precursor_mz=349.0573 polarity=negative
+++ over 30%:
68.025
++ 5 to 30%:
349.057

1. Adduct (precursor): [M-H]-
2. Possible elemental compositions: C15H12F2N4O2S (-0.9 ppm), C9H12ClFN8O4 (-2.4 ppm), C10H15F4N2O5P (-2.6 ppm); 65 CHNOPSFCl formulas within 5 ppm
3. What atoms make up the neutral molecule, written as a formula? C15H12F2N4O2S
4. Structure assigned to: 3,5-DIFLUORO-N-{4-[(1H-1,2,4-TRIAZOL-1-YL)METHYL]PHENYL}BENZENE-1-SULFONAMIDE
5. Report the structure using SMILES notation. O=S(=O)(Nc1ccc(Cn2cncn2)cc1)c1cc(F)cc(F)c1
6. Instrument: Orbitrap ID-X
7. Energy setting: NCE 30
